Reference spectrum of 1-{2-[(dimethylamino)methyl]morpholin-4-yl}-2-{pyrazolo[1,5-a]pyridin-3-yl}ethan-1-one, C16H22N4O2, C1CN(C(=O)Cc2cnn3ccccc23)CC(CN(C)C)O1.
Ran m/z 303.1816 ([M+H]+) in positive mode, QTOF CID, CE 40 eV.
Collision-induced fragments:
78.0340 = 2 [C5H4N+] / 84.0811 = 11 [C5H10N+] / 100.0760 = 5 [C5H10NO+] / 104.0499 = 9 [C7H6N+] / 131.0610 = 100 [C8H7N2+] / 145.1332 = 4 [C7H17N2O+] / 159.0557 = 9 [C9H7N2O+]
CCS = 164.5
